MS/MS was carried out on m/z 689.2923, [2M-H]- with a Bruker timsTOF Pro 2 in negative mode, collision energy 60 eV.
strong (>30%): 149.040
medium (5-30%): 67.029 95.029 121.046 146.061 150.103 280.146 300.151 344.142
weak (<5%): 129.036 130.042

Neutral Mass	345.1489
Formula	C18H20FN3O3
Rdbe	10
Smiles	C1CC(n2cc(C(=O)O)cn2)CCN1C(=O)CCc1ccccc1F
